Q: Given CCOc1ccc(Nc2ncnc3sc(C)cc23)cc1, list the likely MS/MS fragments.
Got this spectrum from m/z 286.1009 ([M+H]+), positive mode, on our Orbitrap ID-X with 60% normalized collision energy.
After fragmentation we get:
medium, 5-30%: 108.0441,135.0550,150.0244,230.0746,257.0616,286.1009
tall, 30-100%: 109.0520,124.0212,149.0165,228.0590,229.0667,258.0694
